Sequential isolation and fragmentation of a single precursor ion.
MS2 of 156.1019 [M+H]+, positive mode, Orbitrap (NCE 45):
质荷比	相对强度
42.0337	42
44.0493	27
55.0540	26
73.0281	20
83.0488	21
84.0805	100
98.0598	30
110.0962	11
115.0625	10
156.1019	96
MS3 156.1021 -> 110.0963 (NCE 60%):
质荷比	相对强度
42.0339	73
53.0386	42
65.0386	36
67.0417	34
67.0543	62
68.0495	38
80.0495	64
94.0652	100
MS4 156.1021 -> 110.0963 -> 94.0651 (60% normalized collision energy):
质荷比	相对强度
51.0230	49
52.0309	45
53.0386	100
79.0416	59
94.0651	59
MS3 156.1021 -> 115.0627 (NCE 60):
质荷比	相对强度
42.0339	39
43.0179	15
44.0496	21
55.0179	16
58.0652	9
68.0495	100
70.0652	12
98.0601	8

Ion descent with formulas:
C8H14NO2+ -(CH2O2)-> C7H12N+ -(CH4)-> C6H8N+
C8H14NO2+ -(C3H5)-> C5H9NO2+
Formula	C8H13NO2
Class	Organoheterocyclic compounds > Oxazinanes > Morpholines
Smiles	CN1C2CC(O)CC1C1OC12
Name	Scopine
Reported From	Datura stramonium, Anthocercis myosotidea
